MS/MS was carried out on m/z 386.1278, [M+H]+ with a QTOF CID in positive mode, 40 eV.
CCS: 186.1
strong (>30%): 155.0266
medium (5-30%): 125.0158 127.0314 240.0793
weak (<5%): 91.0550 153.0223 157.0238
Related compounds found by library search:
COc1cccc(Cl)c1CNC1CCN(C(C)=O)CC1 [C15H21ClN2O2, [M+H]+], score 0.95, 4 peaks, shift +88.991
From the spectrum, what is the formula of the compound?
C20H20ClN3O3
Can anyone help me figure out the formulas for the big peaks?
240.0793 C12H15ClNO2+; 155.0266 C8H8ClO+; 127.0314 C7H8Cl+; 125.0158 C7H6Cl+
Identify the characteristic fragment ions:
125.0158 = chlorobenzyl, 91.0550 = benzyl/tropylium
Determine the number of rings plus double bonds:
12
What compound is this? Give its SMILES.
COc1cccc(Cl)c1CN1CCOCC1c1nc(-c2ccccc2)no1
